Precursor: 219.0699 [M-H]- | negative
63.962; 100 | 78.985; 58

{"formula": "C9H16O4S", "rdbe": "2", "groups": "carboxylic acid; sulfone", "smiles": "CS(=O)(=O)C1CCCC(CC(=O)O)C1", "instrument": "Orbitrap ID-X", "collision_energy": "NCE 60"}
